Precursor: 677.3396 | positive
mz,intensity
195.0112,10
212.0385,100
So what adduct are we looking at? [2M+H]+. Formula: C17H26N2O3S. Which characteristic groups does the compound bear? amide; sulfonamide; benzene ring. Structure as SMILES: Cc1cc(C)c(S(N)(=O)=O)cc1C(=O)N(CCC(C)C)C1CC1. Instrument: Bruker timsTOF Pro 2. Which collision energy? 60 eV. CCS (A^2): 246.0.
